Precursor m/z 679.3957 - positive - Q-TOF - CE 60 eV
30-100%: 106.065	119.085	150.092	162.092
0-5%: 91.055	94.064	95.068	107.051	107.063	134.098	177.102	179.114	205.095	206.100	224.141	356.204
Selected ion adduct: [2M+H]+. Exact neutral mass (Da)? 339.1947. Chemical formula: C20H25N3O2. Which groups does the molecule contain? amide; urea; benzene ring. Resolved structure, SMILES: C(NC(=O)NCc1ccc(CC)cc1)c1ccc(C(=O)NCC)cc1. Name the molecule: N-ethyl-4-[({[(4-ethylphenyl)methyl]carbamoyl}amino)methyl]benzamide.
